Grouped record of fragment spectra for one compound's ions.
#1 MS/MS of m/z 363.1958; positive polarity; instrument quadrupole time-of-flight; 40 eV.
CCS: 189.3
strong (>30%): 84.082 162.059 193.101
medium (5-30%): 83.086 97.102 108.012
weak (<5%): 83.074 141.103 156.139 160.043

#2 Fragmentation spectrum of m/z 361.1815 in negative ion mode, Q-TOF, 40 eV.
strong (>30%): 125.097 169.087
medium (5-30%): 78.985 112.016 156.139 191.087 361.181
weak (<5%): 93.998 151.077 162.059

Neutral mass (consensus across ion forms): 362.1885 from 363.1958 as [M+H]+; 362.1888 from 361.1815 as [M-H]-
Question: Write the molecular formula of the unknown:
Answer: C16H30N2O5S
Question: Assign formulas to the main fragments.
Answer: from the [M-H]- precursor, 169.087 C9H13O3-; 156.139 C9H18NO-; 125.097 C8H13O-; 112.016 C5H4O3-; 78.985 CH3O2S-
Question: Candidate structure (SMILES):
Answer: C(C)(C)CC(C)(CC(=O)O)C(=O)N(C)C1CCN(S(C)(=O)=O)CC1
Question: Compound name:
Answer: 3-[(1-methanesulfonylpiperidin-4-yl)(methyl)carbamoyl]-3,5-dimethylhexanoic acid
